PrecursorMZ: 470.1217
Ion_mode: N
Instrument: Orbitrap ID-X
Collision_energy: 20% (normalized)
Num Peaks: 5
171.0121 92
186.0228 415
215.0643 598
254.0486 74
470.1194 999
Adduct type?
[M-H]-
Formula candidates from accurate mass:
C23H25N3O4S2 (+0.7 ppm), C18H32Cl2N3O3PS (+2.3 ppm), C15H31Cl2NO11 (+3.3 ppm); 159 CHNOPSFCl formulas within 5 ppm
Based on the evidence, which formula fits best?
C23H25N3O4S2
Exercise: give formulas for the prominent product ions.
215.0643 C12H11N2S-; 186.0228 C7H8NO3S-; 171.0121 C7H7O3S-
What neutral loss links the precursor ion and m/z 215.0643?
C11H13NO4S
Which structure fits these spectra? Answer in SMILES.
COc1ccc(S(=O)(=O)NCCCC(=O)Nc2ccc(Sc3ccc(N)cc3)cc2)cc1
Chemical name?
BI-6C9
